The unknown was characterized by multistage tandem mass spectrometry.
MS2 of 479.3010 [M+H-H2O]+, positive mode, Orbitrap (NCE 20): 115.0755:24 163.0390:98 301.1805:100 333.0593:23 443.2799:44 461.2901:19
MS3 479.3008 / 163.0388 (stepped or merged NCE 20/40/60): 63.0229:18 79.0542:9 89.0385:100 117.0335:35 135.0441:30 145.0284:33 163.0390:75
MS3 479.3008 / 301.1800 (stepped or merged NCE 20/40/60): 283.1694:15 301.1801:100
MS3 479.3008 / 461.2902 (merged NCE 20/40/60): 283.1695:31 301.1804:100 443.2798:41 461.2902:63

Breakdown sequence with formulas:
C27H43O7+, minus C8H18O4 gives C19H25O3+
C27H43O7+, minus H2O gives C27H41O6+
1. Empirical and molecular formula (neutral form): C27H44O8
2. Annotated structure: CC(O)(CO)CCC(O)C(C)(O)C1CCC2(O)C3=CC(=O)C4CC(O)C(O)CC4(C)C3CCC12C
3. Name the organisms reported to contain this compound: Vitex glabrata, Chenopodium quinoa, Vitex pinnata, Vitex canescens
